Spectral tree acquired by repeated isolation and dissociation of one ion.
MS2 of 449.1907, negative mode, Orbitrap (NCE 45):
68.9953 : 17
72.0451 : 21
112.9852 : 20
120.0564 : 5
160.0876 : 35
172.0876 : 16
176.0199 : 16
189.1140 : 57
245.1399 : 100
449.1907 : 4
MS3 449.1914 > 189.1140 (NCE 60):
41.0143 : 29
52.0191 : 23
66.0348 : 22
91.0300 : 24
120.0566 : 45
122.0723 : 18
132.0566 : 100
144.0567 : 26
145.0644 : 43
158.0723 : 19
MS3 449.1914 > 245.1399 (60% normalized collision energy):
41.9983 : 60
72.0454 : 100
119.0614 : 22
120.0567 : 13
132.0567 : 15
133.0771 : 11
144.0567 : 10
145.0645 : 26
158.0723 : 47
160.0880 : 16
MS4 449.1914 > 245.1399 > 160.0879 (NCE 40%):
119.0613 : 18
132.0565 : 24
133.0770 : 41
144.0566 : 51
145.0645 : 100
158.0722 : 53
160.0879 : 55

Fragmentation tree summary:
C21H24F3N6O2- -(C11H11F3N2O2)-> C10H13N4-
C21H24F3N6O2- -(C8H7F3N2O)-> C13H17N4O- -(C4H7NO)-> C9H10N3-
{"adduct": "[M-H]-", "formula": "C21H25F3N6O2", "class": "Organoheterocyclic compounds > Pyridopyrimidines", "name": "Leniolisib", "smiles": "CCC(=O)N1CCC(Nc2ncnc3c2CN(c2cnc(OC)c(C(F)(F)F)c2)CC3)C1"}
